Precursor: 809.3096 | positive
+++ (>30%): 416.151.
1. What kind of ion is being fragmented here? [2M+Na]+
2. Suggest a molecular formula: C21H20FN5O2
3. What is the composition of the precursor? C42H40F2N10NaO4+
4. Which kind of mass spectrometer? Bruker timsTOF Pro 2
5. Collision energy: 40 eV
6. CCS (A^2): 269.1
